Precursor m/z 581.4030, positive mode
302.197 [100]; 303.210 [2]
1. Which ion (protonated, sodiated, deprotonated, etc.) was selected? [2M+Na]+
2. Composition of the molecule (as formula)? C14H25N5O
3. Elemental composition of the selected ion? C28H50N10NaO2+
4. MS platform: Bruker timsTOF Pro 2
5. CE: 20 eV
6. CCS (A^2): 243.7
